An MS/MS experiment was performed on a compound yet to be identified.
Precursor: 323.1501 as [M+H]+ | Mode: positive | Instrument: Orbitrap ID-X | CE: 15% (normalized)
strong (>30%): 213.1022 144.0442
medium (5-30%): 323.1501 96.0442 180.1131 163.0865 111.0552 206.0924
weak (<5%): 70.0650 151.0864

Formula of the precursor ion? C18H19N4O2+. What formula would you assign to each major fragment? 213.1022 C13H13N2O+; 180.1131 C9H14N3O+; 163.0865 C9H11N2O+; 144.0442 C9H6NO+; 96.0442 C5H6NO+. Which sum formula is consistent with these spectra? C18H18N4O2. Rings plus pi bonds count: 12. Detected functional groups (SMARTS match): amide, benzene ring, indole, pyrrolidine. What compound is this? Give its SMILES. Cc1ccc(OC2CCN(C(=O)c3cc4ccccc4[nH]3)C2)nn1.
